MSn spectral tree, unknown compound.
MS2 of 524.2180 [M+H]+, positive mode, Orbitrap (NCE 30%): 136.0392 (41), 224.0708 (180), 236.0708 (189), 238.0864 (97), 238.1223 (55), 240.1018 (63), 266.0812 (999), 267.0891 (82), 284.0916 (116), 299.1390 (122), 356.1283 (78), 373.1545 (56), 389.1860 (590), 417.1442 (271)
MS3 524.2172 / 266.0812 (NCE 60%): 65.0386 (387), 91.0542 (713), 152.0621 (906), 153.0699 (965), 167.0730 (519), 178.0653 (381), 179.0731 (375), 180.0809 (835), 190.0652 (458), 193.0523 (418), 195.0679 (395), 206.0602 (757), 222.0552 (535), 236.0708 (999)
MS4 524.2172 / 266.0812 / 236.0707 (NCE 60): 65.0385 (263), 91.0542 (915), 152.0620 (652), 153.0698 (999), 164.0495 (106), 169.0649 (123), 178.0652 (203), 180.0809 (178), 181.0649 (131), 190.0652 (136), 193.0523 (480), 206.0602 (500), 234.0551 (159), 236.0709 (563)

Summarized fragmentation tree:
C31H30N3O5+, minus C15H18N2O2 gives C16H12NO3+, minus CH2O gives C15H10NO2+
- MolecularFormula: C31H29N3O5
- Which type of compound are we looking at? Diazanaphthalenes / Benzodiazines
- Which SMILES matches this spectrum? N(C(C)=O)c1ccc(OCc2cc(C3Nc4cccc(O)c4C(=O)N3Cc3ccccc3)ccc2OC)cc1
